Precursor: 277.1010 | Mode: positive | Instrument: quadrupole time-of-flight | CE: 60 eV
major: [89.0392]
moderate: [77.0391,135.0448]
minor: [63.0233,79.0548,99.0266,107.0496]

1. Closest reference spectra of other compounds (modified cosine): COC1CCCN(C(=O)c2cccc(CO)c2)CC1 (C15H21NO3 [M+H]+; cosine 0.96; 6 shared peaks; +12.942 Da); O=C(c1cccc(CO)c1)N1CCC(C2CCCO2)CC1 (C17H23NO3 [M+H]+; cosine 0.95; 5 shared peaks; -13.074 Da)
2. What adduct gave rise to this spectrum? [M+H]+
3. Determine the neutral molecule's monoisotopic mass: 276.0932
4. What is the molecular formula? C14H16N2O2S
5. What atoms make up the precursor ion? C14H17N2O2S+
6. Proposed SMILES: CCc1cnc(CNC(=O)c2cccc(CO)c2)s1
